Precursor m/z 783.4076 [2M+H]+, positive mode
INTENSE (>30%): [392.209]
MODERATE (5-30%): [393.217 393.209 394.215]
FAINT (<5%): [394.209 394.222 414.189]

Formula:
C22H25N5O2
Parent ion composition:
C44H51N10O4+
Main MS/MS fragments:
392.209 C22H26N5O2+
Which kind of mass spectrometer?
Bruker timsTOF Pro 2
Energy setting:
20 eV
CCS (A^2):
284.6
